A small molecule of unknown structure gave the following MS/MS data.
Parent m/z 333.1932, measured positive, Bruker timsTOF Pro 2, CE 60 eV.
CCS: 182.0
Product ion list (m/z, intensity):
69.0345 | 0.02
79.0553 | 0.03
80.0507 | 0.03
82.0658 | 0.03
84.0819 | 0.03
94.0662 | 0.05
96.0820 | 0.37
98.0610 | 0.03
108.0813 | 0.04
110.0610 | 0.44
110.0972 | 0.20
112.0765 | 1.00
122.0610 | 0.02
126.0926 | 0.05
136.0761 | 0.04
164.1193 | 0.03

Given [M+H]+, one obtains M = 333.1932 - 1.0073 = 332.1859 Da.
Formula: C17H24N4O3, +3.3 ppm, RDBE 8 (one of 25 candidates at 10 ppm).
Assigned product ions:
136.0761 C8H10NO+, loss of C9H15N3O2
126.0926 C7H12NO+, loss of C10H13N3O2
112.0765 C6H10NO+, loss of C11H15N3O2
110.0972 C7H12N+, loss of C10H13N3O3
110.0610 C6H8NO+, loss of C11H17N3O2
108.0813 C7H10N+, loss of C10H15N3O3
96.0820 C6H10N+, loss of C11H15N3O3
94.0662 C6H8N+, loss of C11H17N3O3
82.0658 C5H8N+, loss of C12H17N3O3
Substructure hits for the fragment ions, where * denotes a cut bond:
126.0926 *CN1CCCC(O)(C*)C1
112.0765 *Cc1nc(C)c(C)o1
110.0610 *Cc1nc(C)c(C)o1
Structure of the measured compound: 3-[(3-cyclopropyl-1,2,4-oxadiazol-5-yl)methyl]-1-[(4,5-dimethyl-1,3-oxazol-2-yl)methyl]piperidin-3-ol, C17H24N4O3, Cc1nc(CN2CCCC(O)(Cc3nc(C4CC4)no3)C2)oc1C.
